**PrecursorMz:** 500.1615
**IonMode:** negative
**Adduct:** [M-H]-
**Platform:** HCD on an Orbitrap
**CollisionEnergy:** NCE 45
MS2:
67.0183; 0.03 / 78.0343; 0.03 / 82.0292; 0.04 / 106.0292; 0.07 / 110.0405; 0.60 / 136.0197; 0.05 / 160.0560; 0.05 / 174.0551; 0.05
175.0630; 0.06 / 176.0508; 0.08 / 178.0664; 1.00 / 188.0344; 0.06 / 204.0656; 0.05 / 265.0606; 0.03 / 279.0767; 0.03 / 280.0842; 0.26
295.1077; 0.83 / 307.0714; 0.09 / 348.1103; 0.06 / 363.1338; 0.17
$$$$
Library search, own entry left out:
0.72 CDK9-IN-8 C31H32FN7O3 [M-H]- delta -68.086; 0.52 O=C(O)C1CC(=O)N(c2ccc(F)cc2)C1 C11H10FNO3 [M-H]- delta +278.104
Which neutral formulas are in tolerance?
C17H30Cl2F5N5O2 (-1.8 ppm), C28H24FN3O5 (-2.4 ppm), C17H29F2N5O8S (-3.4 ppm); 179 CHNOPSFCl formulas within 5 ppm
Write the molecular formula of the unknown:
C28H24FN3O5
The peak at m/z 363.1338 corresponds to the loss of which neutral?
C7H4FNO
2D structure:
COc1cc2nccc(Oc3ccc(NC(=O)C4(C(=O)Nc5ccc(F)cc5)CC4)cc3)c2cc1OC
What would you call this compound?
Cabozantinib
